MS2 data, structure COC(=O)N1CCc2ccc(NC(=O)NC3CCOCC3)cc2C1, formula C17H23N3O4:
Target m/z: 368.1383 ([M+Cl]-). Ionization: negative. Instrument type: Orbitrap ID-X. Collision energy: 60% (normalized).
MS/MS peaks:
Large [>30%]: m/z 246.077
Medium [5-30%]: m/z 61.988, 181.051, 205.097 [C11H13N2O2-]
